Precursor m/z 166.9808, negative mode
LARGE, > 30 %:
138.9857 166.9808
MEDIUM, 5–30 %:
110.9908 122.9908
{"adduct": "[M-H]-", "formula": "C7H4O3S", "precursor_ion": "C7H3O3S-", "fragments": "138.9857 C6H3O2S-; 122.9908 C6H3OS-", "neutral_losses": "CO (carbon monoxide) to 138.9857", "smiles": "O=c1oc2cc(O)ccc2s1", "name": "Tioxolone", "instrument": "Orbitrap ID-X", "collision_energy": "NCE 20%"}
